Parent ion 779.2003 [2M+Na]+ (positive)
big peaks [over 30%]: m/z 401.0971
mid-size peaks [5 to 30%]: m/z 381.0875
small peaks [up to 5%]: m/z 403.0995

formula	C15H20F2N2O5S
precursor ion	C30H40F4N4NaO10S2+
instrument	Bruker timsTOF Pro 2
collision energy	stepped 20/40/60 eV
ccs	257.0
